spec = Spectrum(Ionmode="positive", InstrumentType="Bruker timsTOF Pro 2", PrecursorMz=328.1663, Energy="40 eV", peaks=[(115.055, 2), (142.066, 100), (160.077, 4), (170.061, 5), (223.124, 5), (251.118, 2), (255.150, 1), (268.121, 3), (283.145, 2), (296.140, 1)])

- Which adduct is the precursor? [M+H]+
- Proposed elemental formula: C18H21N3O3
- Detected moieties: amide, methoxy, benzene ring, pyridine, pyrrolidine
- What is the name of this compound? 2-(methoxymethyl)-1-(6-methylquinoline-2-carbonyl)pyrrolidine-2-carboxamide
- Compound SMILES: COCC1(C(N)=O)CCCN1C(=O)c1ccc2cc(C)ccc2n1
